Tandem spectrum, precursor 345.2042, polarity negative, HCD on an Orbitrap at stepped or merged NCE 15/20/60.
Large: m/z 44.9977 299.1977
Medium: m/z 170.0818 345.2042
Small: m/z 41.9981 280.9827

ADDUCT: [M+HCOO]-
FORMULA: C15H28N2O4
FRAGMENTS: 299.1977 C15H27N2O4-, 170.0818 C8H12NO3-, 41.9981 CNO-
NEUTRAL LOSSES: CH2O2 (formic acid from the adduct) to 299.1977
DIAGNOSTIC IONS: 41.9981 = cyanate
GROUPS: alcohol; urea; morpholine
SMILES: C1C(C(C)C)OCCN1C(=O)NCCC1(O)CCOCC1
